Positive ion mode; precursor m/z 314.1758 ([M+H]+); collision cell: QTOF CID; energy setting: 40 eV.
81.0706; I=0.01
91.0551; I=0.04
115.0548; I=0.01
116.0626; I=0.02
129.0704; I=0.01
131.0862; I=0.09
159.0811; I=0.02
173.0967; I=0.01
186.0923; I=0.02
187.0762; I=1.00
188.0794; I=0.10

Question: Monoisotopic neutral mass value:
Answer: 313.1678
Question: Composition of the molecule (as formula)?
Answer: C19H23NO3
Question: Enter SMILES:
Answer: Cc1ccc(C)c2c(C)c(C(=O)N3CC4(CCOCC4)C3)oc12
